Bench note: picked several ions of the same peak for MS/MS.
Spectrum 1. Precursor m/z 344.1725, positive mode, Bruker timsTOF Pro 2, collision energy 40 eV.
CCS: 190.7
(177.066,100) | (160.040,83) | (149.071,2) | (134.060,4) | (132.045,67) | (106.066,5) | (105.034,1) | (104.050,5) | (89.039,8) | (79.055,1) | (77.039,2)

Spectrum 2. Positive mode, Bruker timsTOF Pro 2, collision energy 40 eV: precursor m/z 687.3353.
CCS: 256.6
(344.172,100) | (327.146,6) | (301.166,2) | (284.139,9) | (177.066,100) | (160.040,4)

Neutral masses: 343.1652 from 344.1725 as [M+H]+, 343.1640 from 687.3353 as [2M+H]+.
formula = C17H21N5O3
fragments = from the [M+H]+ precursor, 177.066 C9H9N2O2+; 160.040 C9H6NO2+; 132.045 C8H6NO+; 104.050 C7H6N+; 89.039 C7H5+
smiles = Cc1noc(C2CCN(C(=O)c3ccc(CNC(N)=O)cc3)CC2)n1
